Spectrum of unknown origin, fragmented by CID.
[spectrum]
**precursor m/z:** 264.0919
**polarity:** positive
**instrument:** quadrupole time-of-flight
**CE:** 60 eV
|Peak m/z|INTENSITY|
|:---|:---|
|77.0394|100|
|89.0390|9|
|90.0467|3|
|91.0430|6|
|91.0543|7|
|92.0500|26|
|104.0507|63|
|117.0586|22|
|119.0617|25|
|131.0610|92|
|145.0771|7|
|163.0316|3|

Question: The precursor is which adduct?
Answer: [M+H]+
Question: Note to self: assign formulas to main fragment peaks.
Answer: 77.0394 C6H5+
Question: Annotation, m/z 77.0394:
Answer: C6H5+
Question: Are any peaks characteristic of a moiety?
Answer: 77.0394 = phenyl
Question: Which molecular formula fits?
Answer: C11H13N5OS
Question: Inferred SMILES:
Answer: CC(SCc1nnnn1-c1ccccc1)C(N)=O
Question: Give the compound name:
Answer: 2-{[(1-phenyl-1H-1,2,3,4-tetrazol-5-yl)methyl]sulfanyl}propanamide
